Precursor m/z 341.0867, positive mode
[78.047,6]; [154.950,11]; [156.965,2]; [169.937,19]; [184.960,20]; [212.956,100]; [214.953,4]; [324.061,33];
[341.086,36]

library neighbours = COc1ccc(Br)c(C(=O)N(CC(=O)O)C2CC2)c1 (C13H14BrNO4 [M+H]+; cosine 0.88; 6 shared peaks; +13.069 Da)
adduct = [M+H]+
formula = C15H21BrN2O2
neutral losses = H3N (ammonia) to 324.061
smiles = COc1ccc(Br)c(C(=O)N2CCCC(C(C)N)C2)c1
instrument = Bruker timsTOF Pro 2
collision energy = stepped 20/40/60 eV
ccs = 168.7
